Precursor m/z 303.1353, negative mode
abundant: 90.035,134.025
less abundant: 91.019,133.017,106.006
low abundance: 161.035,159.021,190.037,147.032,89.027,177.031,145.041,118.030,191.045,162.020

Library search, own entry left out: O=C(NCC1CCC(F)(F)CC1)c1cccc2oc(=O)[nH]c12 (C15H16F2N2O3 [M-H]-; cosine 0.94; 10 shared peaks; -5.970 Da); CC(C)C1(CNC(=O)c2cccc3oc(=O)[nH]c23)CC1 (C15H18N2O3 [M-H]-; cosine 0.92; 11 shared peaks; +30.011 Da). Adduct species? [M-H]-. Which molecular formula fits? C16H20N2O4. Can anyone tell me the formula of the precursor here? C16H19N2O4-. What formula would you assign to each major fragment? 161.035 C8H5N2O2-, 134.025 C7H4NO2-, 133.017 C7H3NO2-, 90.035 C6H4N-. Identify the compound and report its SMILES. CC1CCC(O)(CNC(=O)c2cccc3oc(=O)[nH]c23)CC1. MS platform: Bruker timsTOF Pro 2. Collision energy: 60 eV. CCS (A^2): 173.8.
